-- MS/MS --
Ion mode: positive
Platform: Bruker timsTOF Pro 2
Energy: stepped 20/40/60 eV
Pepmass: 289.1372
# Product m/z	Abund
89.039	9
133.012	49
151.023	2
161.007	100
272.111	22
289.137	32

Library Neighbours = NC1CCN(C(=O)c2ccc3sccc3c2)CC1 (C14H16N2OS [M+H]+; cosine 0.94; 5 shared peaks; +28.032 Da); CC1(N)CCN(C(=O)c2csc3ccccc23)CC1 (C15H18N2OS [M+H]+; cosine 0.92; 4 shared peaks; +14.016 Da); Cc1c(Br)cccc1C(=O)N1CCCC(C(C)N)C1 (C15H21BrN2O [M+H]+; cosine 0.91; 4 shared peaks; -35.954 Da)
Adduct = [M+H]+
Candidate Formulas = C16H20N2OS (+1.0 ppm), C14H22FO3P (+3.0 ppm), C13H18F6 (-4.7 ppm), C21H17F (-5.2 ppm), C10H22F2N2O3S (-6.9 ppm); 28 CHNOPSFCl formulas within 10 ppm
Formula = C16H20N2OS
Precursor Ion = C16H21N2OS+
Fragments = 272.111 C16H18NOS+; 161.007 C9H5OS+; 133.012 C8H5S+
Rdbe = 8
Smiles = CC(N)C1CCCN(C(=O)c2ccc3sccc3c2)C1
